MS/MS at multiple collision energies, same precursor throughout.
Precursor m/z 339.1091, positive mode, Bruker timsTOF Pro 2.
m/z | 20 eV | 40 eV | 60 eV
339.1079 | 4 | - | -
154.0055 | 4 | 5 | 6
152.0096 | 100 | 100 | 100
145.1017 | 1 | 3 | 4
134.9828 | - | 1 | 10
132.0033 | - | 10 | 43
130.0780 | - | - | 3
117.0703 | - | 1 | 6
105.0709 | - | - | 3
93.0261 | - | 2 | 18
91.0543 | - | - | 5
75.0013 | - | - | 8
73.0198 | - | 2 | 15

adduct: [M+H]+
formula: C15H16F2N4OS
smiles: O=C(NCC1CCCc2ccccc21)Nc1nnc(C(F)F)s1
